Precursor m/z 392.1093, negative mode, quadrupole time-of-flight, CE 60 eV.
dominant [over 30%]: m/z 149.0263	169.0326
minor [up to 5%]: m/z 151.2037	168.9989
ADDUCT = [M-H]-
NEUTRAL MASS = 393.1168
CANDIDATE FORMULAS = C18H18ClF2N5O (-0.6 ppm), C18H26ClF2NS2 (+0.6 ppm), C21H16F5NO (+3.5 ppm), C15H18F3N3O6 (+4.6 ppm); 143 CHNOPSFCl formulas within 10 ppm
FORMULA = C18H18ClF2N5O
FRAGMENTS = 169.0326 C6H3F2N4-; 149.0263 C6H2FN4-
GROUPS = benzene ring, aryl chloride
SMILES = FC(F)c1nnc2ccc(NCC3(c4cccc(Cl)c4)CCOCC3)nn12
